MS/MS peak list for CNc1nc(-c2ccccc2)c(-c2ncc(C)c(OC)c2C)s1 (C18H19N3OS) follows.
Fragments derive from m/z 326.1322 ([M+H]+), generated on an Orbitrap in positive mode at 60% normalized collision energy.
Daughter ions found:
strong (>30%): 254.0631 182.0632 310.1007 [C17H16N3OS+]
medium (5-30%): 237.1022 238.1101 190.0972 255.0697 222.0912
